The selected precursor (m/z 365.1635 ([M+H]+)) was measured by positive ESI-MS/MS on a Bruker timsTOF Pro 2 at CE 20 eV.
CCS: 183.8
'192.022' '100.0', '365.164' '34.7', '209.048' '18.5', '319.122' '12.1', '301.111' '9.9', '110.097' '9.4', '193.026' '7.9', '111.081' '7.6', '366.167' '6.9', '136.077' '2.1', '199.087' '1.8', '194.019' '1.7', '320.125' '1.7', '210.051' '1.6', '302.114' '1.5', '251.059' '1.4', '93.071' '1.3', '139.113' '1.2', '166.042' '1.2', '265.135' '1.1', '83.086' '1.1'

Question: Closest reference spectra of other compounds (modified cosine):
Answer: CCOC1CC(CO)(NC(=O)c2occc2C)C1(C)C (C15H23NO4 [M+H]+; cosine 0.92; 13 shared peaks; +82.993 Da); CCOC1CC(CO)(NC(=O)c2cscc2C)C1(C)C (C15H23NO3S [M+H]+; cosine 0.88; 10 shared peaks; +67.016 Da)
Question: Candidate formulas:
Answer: C19H25ClN2O3 (+2.3 ppm), C13H25F4N2O3P (+6.4 ppm), C15H21FN8S (-8.7 ppm); 80 CHNOPSFCl formulas within 10 ppm
Question: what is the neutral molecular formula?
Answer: C19H25ClN2O3
Question: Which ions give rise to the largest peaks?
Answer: 319.122 C17H20ClN2O2+, 301.111 C17H18ClN2O+, 209.048 C10H10ClN2O+, 192.022 C10H7ClNO+, 110.097 C7H12N+
Question: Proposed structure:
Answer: CCOC1CC(CO)(NC(=O)c2c(Cl)c3ccccc3n2C)C1(C)C
